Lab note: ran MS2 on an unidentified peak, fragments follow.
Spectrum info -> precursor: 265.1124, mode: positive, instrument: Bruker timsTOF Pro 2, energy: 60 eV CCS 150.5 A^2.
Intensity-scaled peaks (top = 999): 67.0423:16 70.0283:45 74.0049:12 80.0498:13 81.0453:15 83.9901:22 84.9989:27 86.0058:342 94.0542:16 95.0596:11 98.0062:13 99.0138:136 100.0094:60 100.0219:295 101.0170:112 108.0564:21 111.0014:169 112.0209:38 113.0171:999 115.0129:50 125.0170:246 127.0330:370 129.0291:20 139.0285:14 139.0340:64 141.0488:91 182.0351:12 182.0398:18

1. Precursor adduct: [M+H]+
2. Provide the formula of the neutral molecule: C12H16N4OS
3. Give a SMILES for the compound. C1CCN(C(=O)NCC#C)CCN1c1nccs1
